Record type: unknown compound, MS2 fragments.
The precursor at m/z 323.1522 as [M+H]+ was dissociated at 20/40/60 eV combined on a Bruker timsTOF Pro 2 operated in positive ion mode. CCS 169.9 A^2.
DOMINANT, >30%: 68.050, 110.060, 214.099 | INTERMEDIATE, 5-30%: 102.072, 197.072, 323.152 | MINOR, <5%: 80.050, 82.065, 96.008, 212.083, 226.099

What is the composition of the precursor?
C15H20FN4O3+
m/z 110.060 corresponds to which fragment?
C6H8NO+
Proposed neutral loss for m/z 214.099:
C6H7NO
Formula:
C15H19FN4O3
rdbe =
8
Name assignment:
N-{[(2S,4S)-1-[(3,5-dimethyl-1,2-oxazol-4-yl)methyl]-4-fluoropyrrolidin-2-yl]methyl}-1,2-oxazole-3-carboxamide
Putative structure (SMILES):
Cc1noc(C)c1CN1CC(F)CC1CNC(=O)c1ccon1
